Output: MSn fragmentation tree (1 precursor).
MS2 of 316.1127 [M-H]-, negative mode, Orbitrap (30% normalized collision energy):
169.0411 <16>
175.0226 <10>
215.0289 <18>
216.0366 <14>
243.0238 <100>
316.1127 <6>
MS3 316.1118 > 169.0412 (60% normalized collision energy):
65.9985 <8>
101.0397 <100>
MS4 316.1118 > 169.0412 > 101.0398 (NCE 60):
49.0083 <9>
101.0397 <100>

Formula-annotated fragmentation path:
C16H18N3O2S- -(C6H13NOS)-> C10H5N2O-
formula: C16H19N3O2S
smiles: CCN(CC)C(=O)CSc1nc(=O)cc(-c2ccccc2)[nH]1
